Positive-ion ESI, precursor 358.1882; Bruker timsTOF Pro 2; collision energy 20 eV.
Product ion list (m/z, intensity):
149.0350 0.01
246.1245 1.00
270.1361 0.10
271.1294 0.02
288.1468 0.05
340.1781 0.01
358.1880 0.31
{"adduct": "[M+H]+", "neutral_mass": "357.1801", "formula": "C18H23N5O3", "precursor_ion": "C18H24N5O3+", "fragments": "288.1468 C14H18N5O2+; 270.1361 C14H16N5O+; 246.1245 C13H16N3O2+", "rdbe": "10", "smiles": "CC(C)c1nc(C2CCCCCN2C(=O)c2ccc(C(N)=O)cn2)no1"}
